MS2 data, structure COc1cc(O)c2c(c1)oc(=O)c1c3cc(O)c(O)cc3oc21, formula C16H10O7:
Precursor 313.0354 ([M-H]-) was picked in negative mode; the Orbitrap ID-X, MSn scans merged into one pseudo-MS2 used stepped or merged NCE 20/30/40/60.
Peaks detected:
298.0106	100	C15H6O7-
313.0342	65	C16H9O7-
270.0159	10	C14H6O6-
269.0081	9	C14H5O6-
186.0317	7
242.0212	6
214.0265	6
198.0316	5
172.0163	5
210.0316	4
297.0029	4	C15H5O7-
197.0239	4
213.0188	4
158.0370	4
254.0212	3	C14H6O5-
169.0293	3
